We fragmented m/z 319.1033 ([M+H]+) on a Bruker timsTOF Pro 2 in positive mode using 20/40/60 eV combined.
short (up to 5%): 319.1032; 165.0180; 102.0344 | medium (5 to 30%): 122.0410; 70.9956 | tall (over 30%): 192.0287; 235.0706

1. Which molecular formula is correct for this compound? C15H15FN4OS
2. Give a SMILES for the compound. Cc1nc(CN(C)Cc2csc(-c3ccccc3F)n2)no1
